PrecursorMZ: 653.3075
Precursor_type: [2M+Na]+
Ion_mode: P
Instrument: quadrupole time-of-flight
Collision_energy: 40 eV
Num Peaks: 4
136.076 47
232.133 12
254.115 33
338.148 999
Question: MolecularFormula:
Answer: C17H21N3O3
Question: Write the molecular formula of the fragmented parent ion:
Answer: C34H42N6NaO6+
Question: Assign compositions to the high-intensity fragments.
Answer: 338.148 C17H21N3NaO3+; 254.115 C14H17NNaO2+; 136.076 C8H10NO+
Question: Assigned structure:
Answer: COc1ccccc1C(NC(=O)C1CCCC1)c1noc(C)n1
